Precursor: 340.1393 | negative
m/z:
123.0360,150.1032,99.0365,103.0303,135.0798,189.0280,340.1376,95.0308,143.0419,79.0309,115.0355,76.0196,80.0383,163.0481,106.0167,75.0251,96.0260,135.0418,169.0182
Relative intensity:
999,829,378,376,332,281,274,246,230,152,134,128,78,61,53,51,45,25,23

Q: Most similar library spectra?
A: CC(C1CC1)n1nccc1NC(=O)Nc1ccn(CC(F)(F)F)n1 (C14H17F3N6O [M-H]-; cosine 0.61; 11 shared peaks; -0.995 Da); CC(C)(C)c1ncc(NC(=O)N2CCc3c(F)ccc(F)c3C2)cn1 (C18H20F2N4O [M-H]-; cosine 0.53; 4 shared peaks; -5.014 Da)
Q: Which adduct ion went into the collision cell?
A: [M-H]-
Q: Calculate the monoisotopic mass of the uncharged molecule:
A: 341.1463
Q: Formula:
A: C15H18F3N5O
Q: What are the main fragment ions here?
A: 150.1032 C8H12N3-, 123.0360 C6H4FN2-, 103.0303 C6H3N2-
Q: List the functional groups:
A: amide, pyrazole, trifluoromethyl
Q: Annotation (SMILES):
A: Cn1nc2c(c1NC(=O)Cc1ccn(CC(F)(F)F)n1)CCCC2
Q: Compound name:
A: N-(2-methyl-4,5,6,7-tetrahydro-2H-indazol-3-yl)-2-[1-(2,2,2-trifluoroethyl)-1H-pyrazol-3-yl]acetamide
Q: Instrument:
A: Bruker timsTOF Pro 2
Q: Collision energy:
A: 40 eV
Q: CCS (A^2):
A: 185.3
